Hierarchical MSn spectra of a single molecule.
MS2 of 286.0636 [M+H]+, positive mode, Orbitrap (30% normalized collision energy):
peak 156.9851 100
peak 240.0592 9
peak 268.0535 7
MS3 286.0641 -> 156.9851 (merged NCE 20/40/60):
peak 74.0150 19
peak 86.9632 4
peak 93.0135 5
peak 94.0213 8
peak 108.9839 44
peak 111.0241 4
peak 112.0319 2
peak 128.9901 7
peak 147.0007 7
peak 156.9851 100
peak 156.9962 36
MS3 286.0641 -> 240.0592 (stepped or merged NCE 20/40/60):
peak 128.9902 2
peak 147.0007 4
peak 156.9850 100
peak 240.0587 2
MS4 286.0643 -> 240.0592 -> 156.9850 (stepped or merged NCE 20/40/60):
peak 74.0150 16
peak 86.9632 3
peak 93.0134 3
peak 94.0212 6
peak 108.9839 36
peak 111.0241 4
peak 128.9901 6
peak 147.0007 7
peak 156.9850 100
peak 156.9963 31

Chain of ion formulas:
C13H14ClFNO3+ -(C6H11NO2)-> C7H3ClFO+
C13H14ClFNO3+ -(CH2O2)-> C12H12ClFNO+ -(C5H9N)-> C7H3ClFO+
Which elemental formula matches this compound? C13H13ClFNO3
Q: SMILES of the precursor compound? O=C(O)C1CCCN(C(=O)c2c(F)cccc2Cl)C1
